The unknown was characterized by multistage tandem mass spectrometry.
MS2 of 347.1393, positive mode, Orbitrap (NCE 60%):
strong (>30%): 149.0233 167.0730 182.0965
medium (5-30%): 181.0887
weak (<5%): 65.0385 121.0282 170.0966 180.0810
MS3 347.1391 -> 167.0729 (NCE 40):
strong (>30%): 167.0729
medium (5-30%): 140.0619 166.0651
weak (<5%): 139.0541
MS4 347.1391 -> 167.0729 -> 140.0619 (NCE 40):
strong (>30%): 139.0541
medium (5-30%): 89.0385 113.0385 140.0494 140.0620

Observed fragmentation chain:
C21H19N2O3+ -(C9H10NO3)-> C12H9N+ -(CHN)-> C11H8+
{"adduct": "[M+H]+", "formula": "C21H18N2O3", "smiles": "Cc1cccc(-c2ncccc2CNC(=O)c2ccc3c(c2)OCO3)c1", "name": "N-{[2-(3-METHYLPHENYL)PYRIDIN-3-YL]METHYL}-2H-1,3-BENZODIOXOLE-5-CARBOXAMIDE"}
